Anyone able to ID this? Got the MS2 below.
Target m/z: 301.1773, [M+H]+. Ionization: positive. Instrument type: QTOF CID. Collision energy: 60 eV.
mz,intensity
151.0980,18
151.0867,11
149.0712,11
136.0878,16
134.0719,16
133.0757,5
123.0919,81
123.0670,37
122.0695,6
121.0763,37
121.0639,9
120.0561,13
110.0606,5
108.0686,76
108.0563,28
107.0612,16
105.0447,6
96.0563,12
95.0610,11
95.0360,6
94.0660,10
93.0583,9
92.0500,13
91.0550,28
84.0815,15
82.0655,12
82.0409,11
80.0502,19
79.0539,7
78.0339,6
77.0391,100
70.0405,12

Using [M+H]+, the arithmetic 301.1773 - 1.0073 gives 300.1700 Da for M.
formula_candidates=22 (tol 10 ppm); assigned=C15H20N6O; error=+0.5 ppm; rdbe=9
Interpretation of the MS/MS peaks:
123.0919 C7H11N2+, loss of C8H10N4O
123.0670 C5H7N4+, loss of C10H14N2O
121.0763 C7H9N2+, loss of C8H12N4O
108.0686 C6H8N2+, loss of C9H13N4O
108.0563 C5H6N3+, loss of C10H15N3O
Which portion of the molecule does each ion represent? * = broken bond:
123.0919 *c1cc(C)nnc1CC
121.0763 *c1cc(C)nnc1CC
108.0563 *CCC(*)c1nc[nH]n1
It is 3-ethyl-6-methyl-4-[2-(1H-1,2,4-triazol-3-yl)piperidine-1-carbonyl]pyridazine, C15H20N6O; SMILES string CCc1nnc(C)cc1C(=O)N1CCCCC1c1nc[nH]n1.
